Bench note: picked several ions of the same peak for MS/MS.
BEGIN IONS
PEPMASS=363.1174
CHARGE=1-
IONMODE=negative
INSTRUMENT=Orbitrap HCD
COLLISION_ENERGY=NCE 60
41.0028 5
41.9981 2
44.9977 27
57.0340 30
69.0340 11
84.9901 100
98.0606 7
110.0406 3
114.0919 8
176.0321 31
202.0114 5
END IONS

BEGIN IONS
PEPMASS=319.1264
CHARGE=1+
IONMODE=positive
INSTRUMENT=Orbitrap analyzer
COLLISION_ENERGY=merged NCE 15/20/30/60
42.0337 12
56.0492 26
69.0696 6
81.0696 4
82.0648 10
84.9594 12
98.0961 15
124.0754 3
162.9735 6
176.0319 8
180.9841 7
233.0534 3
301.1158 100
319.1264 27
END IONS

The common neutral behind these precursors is 318.1192 from 363.1174 as [M+HCOO]-; 318.1191 from 319.1264 as [M+H]+.
{"formula": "C14H17F3N2O3", "fragments": "from the [M+H]+ precursor, 301.1158 C14H16F3N2O2+, 98.0961 C6H12N+, 82.0648 C5H8N+, 56.0492 C3H6N+, 42.0337 C2H4N+", "smiles": "CC1(O)CCN(C(=O)Nc2ccc(OC(F)(F)F)cc2)CC1"}
